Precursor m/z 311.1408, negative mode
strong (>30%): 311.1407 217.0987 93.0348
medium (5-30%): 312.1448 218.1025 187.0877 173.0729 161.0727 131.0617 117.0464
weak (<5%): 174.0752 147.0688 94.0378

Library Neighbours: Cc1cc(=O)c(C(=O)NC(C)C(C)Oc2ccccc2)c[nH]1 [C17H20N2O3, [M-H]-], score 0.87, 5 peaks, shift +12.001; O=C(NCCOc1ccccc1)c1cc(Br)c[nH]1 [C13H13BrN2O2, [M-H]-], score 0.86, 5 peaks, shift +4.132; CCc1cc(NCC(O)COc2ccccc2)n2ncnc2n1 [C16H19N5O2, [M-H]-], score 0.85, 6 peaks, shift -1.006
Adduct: [M-H]-
Neutral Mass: 312.1474
Formula: C18H20N2O3
Name: N-(2-phenoxyethyl)-3-propanamidobenzamide
Smiles: c1ccc(OCCNC(=O)c2cccc(NC(=O)CC)c2)cc1
Instrument: Bruker timsTOF Pro 2
Collision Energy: stepped 20/40/60 eV
Ccs: 181.9
